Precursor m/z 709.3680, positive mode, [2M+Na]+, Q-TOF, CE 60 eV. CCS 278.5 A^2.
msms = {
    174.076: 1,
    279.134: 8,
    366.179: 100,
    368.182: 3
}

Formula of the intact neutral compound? C19H25N3O3
